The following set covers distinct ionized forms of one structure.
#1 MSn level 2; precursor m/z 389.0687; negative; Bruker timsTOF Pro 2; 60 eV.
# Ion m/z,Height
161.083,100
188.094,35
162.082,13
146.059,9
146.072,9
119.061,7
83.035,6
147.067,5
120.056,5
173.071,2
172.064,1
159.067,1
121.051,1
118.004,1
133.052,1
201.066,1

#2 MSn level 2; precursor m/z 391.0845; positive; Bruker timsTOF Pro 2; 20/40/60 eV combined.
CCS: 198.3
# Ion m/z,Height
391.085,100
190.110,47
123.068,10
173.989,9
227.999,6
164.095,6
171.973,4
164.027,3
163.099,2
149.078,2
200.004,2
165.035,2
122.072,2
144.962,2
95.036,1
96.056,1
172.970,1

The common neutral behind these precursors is 390.0760 from 389.0687 as [M-H]-; 390.0772 from 391.0845 as [M+H]+.
Formula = C17H16Cl2N6O
Fragments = from the [M+H]+ precursor, 227.999 C10H8Cl2NO+, 173.989 C7H6Cl2N+, 171.973 C7H4Cl2N+, 164.027 C9H7ClN+
Smiles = CCc1cc(NC2CCN(c3ccc(Cl)c(Cl)c3)C2=O)n2ncnc2n1
